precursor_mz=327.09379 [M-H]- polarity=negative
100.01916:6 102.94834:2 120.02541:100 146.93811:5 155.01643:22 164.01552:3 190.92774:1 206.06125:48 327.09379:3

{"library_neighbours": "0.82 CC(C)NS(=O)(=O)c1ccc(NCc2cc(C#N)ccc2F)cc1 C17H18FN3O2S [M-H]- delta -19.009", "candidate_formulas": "C21H13FN2O (-0.4 ppm), C13H15ClF2N6 (-1.3 ppm), C11H19F3N4S2 (+2.3 ppm), C12H16N4O7 (-2.5 ppm), C12H22ClFN2O3S (-4.0 ppm); 36 CHNOPSFCl formulas within 5 ppm", "formula": "C21H13FN2O", "smiles": "N#Cc1ccc(C(=O)Nc2ccc3c(c2)Cc2ccccc2-3)c(F)c1", "name": "4-cyano-N-(9H-fluoren-2-yl)-2-fluorobenzamide", "instrument": "Orbitrap ID-X", "collision_energy": "NCE 30%"}
